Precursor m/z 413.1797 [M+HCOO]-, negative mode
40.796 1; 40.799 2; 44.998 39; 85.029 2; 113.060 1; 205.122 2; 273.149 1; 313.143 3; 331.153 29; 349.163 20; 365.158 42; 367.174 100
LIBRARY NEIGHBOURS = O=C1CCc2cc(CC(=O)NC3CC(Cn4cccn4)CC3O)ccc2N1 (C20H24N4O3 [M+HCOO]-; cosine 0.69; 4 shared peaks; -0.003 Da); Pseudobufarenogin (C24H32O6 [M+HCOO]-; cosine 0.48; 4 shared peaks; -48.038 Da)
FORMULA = C19H28O7
PRECURSOR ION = C20H29O9-
NEUTRAL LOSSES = CH2O2 (formic acid from the adduct) to 367.174
CLASS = Lipids and lipid-like molecules > Prenol lipids > Terpene lactones
SMILES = C=C1CC(O)C(O)C2(C)C1C(O)C1OC(=O)C3C(C)C(O)C(O)C2C13C
NAME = Longilactone, delta-4(18)-Isomer, 2alpha-alcoho
REPORTED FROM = Eurycoma longifolia
INSTRUMENT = Orbitrap ID-X
COLLISION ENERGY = NCE 30%
